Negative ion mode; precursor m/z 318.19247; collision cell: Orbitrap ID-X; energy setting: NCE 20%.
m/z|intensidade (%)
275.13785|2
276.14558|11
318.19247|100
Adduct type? [M-H]-
Neutral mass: 319.2008
Formula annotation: C16H25N5O2
Write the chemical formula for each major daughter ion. 276.14558 C13H18N5O2-
SMILES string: C1CCCCC1Nc1nc2c(c(=O)n(C)c(=O)n2C)n1C(C)C
